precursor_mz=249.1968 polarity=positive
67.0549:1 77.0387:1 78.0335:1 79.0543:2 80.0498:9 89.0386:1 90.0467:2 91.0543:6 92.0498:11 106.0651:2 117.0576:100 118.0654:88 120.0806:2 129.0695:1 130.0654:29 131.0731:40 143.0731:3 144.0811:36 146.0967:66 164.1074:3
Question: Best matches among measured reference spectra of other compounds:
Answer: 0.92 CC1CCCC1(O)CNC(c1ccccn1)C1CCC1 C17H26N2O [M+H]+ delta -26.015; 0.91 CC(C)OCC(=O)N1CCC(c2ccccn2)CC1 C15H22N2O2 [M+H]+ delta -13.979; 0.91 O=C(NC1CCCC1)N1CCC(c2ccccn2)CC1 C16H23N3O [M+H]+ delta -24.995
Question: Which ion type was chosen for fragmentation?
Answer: [M+H]+
Question: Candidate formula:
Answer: C15H24N2O
Question: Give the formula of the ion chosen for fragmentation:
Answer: C15H25N2O+
Question: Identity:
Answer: 1-{[cyclobutyl(pyridin-2-yl)methyl]amino}-3-methylbutan-2-ol
Question: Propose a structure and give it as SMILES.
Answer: CC(C)C(O)CNC(c1ccccn1)C1CCC1
Question: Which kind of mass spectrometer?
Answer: Bruker timsTOF Pro 2
Question: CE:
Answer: 40 eV
Question: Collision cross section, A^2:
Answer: 160.2
